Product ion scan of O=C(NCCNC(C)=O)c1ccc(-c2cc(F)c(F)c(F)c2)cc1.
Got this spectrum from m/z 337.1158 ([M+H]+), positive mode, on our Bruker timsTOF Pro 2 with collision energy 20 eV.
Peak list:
pico 85.0767 intens. 0.35 "C4H9N2+"
pico 86.0608 intens. 0.10 "C4H8NO+"
pico 235.0370 intens. 1.00 "C13H6F3O+"
pico 277.0955 intens. 0.16 "C15H12F3N2+"
pico 278.0793 intens. 0.51 "C15H11F3NO+"
pico 295.1063 intens. 0.16 "C15H14F3N2O+"
pico 319.1068 intens. 0.04 "C17H14F3N2O+"
pico 337.1166 intens. 0.10 "C17H16F3N2O2+"
Collision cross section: 181.7
